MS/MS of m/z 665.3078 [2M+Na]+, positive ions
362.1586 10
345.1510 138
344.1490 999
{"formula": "C18H19N5O", "fragments": "344.1490 C18H19N5NaO+", "instrument": "Bruker timsTOF Pro 2", "collision_energy": "40 eV", "ccs": "283.5"}
